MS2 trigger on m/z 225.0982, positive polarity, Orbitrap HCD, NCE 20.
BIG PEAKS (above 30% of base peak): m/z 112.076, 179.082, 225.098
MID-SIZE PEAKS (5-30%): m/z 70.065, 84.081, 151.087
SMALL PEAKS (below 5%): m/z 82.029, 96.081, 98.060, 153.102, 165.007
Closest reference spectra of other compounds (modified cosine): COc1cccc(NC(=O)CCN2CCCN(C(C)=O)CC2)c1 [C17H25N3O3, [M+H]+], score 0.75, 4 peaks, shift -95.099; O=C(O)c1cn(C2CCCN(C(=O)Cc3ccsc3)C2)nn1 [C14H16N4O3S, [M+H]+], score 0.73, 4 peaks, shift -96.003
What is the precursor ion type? [M+H]+
Neutral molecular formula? C9H12N4O3
Molecular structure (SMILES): C1CCCN1C(=O)Cn1cc(C(=O)O)nn1
Give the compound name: 1-[2-oxo-2-(pyrrolidin-1-yl)ethyl]-1H-1,2,3-triazole-4-carboxylic acid
